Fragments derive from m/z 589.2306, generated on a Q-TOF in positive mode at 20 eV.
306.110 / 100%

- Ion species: [2M+Na]+
- Exact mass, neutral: 283.1208
- Formula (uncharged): C17H17NO3
